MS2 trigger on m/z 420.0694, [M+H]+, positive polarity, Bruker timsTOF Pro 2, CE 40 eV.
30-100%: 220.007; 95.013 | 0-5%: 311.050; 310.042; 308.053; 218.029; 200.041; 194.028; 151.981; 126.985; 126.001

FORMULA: C18H17N3O5S2
SMILES: CN(C)S(=O)(=O)c1cccc(NC(=O)c2ccc(NC(=O)c3ccco3)s2)c1
